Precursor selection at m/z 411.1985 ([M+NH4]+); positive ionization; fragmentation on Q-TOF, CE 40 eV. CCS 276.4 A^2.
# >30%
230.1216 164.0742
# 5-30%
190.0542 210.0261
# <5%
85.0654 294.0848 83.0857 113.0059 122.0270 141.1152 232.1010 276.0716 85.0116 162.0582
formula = C17H31NO5S2
smiles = CC(C)C(C(=O)N1CCC(C)S(=O)(=O)CC1)S(=O)(=O)C1CCCCC1
